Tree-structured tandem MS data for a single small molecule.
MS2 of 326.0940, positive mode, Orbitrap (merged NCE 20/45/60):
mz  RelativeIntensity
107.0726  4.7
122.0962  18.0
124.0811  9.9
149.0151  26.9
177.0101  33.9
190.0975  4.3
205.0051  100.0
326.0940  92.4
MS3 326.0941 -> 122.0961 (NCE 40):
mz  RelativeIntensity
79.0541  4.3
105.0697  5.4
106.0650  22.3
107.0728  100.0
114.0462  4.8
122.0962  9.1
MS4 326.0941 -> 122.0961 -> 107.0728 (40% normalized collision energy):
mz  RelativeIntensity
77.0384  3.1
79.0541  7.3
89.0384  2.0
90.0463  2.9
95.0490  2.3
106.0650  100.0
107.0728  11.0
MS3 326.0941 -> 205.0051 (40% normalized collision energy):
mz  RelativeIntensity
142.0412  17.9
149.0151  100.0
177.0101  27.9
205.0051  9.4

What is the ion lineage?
C19H17ClNO2+ -(C11H5ClO2)-> C8H12N+ -(CH3)-> C7H9N+
C19H17ClNO2+ -(C8H11N)-> C11H6ClO2+
adduct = [M+H]+
formula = C19H16ClNO2
smiles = Cc1cccc(C)c1NC(=O)C1=Cc2cc(Cl)ccc2OC=C1
